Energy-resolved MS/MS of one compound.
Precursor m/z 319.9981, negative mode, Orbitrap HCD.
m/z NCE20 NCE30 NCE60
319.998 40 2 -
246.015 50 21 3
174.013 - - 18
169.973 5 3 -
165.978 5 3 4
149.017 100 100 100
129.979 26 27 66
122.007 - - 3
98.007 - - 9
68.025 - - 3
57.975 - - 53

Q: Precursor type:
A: [M-H]-
Q: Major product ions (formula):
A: 149.017 C7H5N2S-, 129.979 C4H4NS2-, 57.975 CNS-
Q: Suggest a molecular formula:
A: C13H11N3OS3
Q: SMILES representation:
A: Cc1csc(SCC(=O)Nc2nc3ccccc3s2)n1
